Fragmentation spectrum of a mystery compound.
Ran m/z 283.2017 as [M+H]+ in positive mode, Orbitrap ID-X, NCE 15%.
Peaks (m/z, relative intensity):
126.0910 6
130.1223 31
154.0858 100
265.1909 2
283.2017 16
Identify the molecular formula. C15H26N2O3. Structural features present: amide; lactam; alcohol; piperidine. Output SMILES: O=C1CCCCCN1CC(=O)N1CCCCC1CCO.
